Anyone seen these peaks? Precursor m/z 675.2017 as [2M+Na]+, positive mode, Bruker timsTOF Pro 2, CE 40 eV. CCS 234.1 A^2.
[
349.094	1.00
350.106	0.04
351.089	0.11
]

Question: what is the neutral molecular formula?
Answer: C18H15FN2O3
